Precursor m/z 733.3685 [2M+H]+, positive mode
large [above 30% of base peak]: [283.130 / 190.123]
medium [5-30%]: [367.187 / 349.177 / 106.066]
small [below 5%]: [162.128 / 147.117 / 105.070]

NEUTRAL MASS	366.1804
FORMULA	C19H22N6O2
GROUPS	amide; benzene ring; pyrimidine
NAME	7-methyl-N-{[3-(2-methylbutanamido)phenyl]methyl}-[1,2,4]triazolo[1,5-a]pyrimidine-2-carboxamide
SMILES	CCC(C)C(=O)Nc1cccc(CNC(=O)c2nc3nccc(C)n3n2)c1
INSTRUMENT	Bruker timsTOF Pro 2
COLLISION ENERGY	60 eV
CCS	257.8
